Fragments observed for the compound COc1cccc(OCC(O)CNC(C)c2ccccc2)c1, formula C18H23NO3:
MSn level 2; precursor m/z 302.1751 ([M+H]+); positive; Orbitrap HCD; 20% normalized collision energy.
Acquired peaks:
strong (>30%): 105.070 198.112
medium (5-30%): 74.060 163.075 302.175
weak (<5%): 137.060
